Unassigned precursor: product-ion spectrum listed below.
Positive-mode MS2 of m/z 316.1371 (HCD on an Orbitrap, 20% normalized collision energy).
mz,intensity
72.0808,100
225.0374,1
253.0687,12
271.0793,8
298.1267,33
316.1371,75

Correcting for [M+H]+, the parent compound comes out at 316.1371 - 1.0073 = 315.1298 Da.
Even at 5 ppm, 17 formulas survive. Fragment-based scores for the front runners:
C10H23ClFN5OS +0.7 ppm, 100%
C18H21NO2S +1.7 ppm, 100%
C8H19F2N7O2S +2.9 ppm, 100%
Coverage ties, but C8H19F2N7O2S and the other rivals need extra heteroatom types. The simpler C18H21NO2S is right (+1.7 ppm; RDBE 9).
What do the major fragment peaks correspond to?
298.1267 C18H20NOS+, loss of water (H2O)
271.0793 C16H15O2S+, loss of dimethylamine or ethylamine (C2H7N)
253.0687 C16H13OS+, loss of C2H9NO
72.0808 C4H10N+, loss of C14H12O2S
Annotation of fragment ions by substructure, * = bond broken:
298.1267 *C1Cc2ccccc2Sc2c(OCCN(C)C)cccc21
271.0793 *CCOc1cccc2c1Sc1ccccc1CC2O
253.0687 *CCOc1cccc2c1Sc1ccccc1CC2*
72.0808 *CCN(C)C
Best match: c12cccc(OCCN(C)C)c1Sc1ccccc1CC2O [C18H21NO2S]
